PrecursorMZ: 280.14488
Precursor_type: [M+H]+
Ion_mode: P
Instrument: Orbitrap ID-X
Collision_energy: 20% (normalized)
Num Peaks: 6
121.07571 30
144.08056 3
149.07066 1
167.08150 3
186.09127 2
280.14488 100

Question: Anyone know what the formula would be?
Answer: C17H17N3O
Question: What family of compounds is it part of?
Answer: N-alkylindoles
Question: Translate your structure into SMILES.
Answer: Cn1cc(C(=O)C2CCc3nc[nH]c3C2)c2ccccc21
Question: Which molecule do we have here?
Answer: Ramosetron
